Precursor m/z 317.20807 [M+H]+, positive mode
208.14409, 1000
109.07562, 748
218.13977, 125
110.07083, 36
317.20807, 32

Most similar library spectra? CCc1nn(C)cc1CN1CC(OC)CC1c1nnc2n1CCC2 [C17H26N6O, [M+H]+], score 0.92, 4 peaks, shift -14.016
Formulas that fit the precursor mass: C16H32N2S2 (+0.3 ppm), C16H24N6O (-1.2 ppm), C21H26F2 (+1.7 ppm), C8H26ClFN10 (-2.1 ppm), C15H28N2O5 (+3.1 ppm); 8 CHNOPSFCl formulas within 5 ppm
Q: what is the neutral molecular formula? C16H24N6O
Identify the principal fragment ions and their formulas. 208.14409 C11H18N3O+; 110.07083 C5H8N3+; 109.07562 C6H9N2+
What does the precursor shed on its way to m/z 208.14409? C5H7N3
Connectivity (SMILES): CCn1cc(CN2CC(OC)CC2c2nnc3n2CCC3)cn1
Which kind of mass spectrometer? Orbitrap ID-X
Energy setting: 20% (normalized)
